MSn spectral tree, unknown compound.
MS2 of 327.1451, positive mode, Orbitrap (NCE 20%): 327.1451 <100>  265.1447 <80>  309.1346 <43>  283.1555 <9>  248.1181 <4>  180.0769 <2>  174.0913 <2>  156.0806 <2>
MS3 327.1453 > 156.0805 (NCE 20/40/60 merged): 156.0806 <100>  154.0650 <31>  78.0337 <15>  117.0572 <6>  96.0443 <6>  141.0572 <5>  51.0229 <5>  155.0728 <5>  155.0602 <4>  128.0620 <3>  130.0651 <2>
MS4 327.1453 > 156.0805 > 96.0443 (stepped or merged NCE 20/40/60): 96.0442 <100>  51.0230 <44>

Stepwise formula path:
C17H19N4O3+ -(C6H9N3O3)-> C11H10N+
1. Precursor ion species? [M+H]+
2. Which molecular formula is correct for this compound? C17H18N4O3
3. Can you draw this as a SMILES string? Cc1cc(C(=O)O)nc(N2CCCC(C(=O)c3ccccn3)C2)n1
